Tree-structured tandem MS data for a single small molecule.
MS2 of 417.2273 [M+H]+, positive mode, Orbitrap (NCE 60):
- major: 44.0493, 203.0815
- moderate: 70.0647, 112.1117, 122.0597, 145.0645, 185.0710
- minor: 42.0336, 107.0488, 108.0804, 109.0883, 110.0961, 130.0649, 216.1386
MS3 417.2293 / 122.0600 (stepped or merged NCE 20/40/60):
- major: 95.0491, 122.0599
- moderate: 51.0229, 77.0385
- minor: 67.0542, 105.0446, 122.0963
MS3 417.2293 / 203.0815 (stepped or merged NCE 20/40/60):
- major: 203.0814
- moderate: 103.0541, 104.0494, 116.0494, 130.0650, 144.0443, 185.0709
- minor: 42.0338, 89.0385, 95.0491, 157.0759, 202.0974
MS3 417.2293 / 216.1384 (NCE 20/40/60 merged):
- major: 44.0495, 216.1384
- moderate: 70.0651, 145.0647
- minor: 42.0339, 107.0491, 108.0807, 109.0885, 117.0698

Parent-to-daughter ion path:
C25H29N4O2+, minus C18H21N3O gives C7H8NO+
C25H29N4O2+, minus C11H11N3O gives C14H18NO+
Question: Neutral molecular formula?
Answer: C25H28N4O2
Question: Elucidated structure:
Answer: Cc1[nH]c(-c2ccccc2)nc1C(=O)NC1CC2(CCN(C)CC2)Oc2ccccc21
